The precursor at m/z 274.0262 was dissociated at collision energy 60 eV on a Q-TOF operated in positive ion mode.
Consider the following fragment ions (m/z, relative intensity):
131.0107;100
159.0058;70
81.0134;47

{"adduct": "[M+H]+", "formula": "C10H6F3N3OS", "groups": "amide; benzene ring; aryl fluoride", "smiles": "Cc1nsc(NC(=O)c2c(F)cc(F)cc2F)n1"}
